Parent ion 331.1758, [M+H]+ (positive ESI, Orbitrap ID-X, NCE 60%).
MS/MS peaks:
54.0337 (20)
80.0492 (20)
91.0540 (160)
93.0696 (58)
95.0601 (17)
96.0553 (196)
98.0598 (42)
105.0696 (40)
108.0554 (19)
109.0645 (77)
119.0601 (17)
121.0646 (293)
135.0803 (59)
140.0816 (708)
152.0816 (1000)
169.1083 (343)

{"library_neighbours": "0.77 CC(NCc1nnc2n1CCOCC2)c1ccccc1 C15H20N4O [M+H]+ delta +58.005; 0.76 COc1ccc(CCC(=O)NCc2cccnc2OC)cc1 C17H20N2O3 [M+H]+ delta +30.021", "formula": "C17H22N4O3", "precursor_ion": "C17H23N4O3+", "fragments": "169.1083 C7H13N4O+, 152.0816 C7H10N3O+, 140.0816 C6H10N3O+", "diagnostic_ions": "91.0540 = benzyl/tropylium", "rdbe": "9", "smiles": "COc1ccccc1CCC(=O)NCc1nnc2n1CCOCC2"}
